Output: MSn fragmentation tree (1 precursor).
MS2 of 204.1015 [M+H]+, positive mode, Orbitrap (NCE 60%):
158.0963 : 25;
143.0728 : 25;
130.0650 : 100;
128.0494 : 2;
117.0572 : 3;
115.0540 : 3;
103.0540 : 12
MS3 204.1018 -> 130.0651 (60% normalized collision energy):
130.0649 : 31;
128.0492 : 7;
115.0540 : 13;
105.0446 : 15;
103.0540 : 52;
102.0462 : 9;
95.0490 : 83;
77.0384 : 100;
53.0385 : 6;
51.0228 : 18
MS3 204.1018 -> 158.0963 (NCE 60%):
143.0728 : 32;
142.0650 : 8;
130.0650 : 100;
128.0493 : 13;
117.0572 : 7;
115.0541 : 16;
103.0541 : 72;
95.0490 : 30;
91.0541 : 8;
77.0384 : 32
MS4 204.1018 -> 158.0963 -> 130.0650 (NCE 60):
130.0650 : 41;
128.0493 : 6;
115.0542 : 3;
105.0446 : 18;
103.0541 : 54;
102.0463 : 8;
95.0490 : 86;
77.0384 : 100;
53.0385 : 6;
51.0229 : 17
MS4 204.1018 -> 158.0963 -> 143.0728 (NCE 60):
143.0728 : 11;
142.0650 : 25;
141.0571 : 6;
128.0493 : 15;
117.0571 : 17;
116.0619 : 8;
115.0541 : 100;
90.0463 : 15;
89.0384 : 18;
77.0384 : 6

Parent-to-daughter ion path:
C12H14NO2+ -(C3H6O2)-> C9H8N+
C12H14NO2+ -(CH2O2)-> C11H12N+ -(C2H4)-> C9H8N+
C12H14NO2+ -(CH2O2)-> C11H12N+ -(CH3)-> C10H9N+
Q: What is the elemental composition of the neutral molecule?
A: C12H13NO2
Q: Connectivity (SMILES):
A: CCn1cc(CC(=O)O)c2ccccc21
